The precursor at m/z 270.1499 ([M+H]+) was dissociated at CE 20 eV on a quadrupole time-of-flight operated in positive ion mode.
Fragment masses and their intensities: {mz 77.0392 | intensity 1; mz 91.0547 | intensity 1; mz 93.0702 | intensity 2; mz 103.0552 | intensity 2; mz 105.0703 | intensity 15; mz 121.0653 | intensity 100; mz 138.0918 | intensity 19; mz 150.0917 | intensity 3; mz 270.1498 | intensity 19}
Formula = C17H19NO2
Smiles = Cc1ccc(CC(=O)NCCc2ccc(O)cc2)cc1
